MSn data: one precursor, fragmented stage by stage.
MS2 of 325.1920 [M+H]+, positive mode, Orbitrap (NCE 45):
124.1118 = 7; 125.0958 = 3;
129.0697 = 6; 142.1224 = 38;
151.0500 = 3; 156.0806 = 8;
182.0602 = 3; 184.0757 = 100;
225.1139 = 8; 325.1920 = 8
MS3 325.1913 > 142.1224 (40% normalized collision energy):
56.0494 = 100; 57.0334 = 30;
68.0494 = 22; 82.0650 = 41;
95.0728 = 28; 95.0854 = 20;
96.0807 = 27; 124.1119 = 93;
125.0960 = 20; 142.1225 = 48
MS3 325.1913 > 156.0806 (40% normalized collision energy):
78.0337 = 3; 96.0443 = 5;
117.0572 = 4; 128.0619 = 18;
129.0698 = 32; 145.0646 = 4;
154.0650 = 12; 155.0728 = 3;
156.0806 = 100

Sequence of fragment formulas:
C20H25N2O2+ -(C12H9NO)-> C8H16NO+
C20H25N2O2+ -(C9H15NO2)-> C11H10N+
Neutral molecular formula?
C20H24N2O2
Enter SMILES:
CCC1(CO)CCN(C(=O)c2cncc(-c3ccccc3)c2)CC1
